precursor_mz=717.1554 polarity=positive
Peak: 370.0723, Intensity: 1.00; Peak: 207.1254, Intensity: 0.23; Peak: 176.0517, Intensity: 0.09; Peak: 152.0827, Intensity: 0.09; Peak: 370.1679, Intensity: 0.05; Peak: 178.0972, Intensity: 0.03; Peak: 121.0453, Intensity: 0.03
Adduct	[2M+Na]+
Formula	C17H17NO5S
Smiles	O=C(c1cc2ccccc2oc1=O)N(C1CC1)C1CCS(=O)(=O)C1
Instrument	Bruker timsTOF Pro 2
Collision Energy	60 eV
Ccs	254.4
